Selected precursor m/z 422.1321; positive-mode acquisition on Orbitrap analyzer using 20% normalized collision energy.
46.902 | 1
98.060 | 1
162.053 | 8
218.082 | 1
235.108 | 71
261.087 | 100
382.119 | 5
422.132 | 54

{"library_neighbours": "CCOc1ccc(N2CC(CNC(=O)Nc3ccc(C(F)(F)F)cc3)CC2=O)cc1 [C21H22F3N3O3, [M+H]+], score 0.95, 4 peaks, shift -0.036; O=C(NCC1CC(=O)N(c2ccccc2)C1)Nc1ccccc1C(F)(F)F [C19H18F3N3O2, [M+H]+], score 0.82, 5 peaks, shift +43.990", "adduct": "[M+H]+", "formula": "C20H18F3N3O4", "smiles": "O=C(NCC1CC(=O)N(c2ccc3c(c2)OCO3)C1)Nc1cccc(C(F)(F)F)c1"}
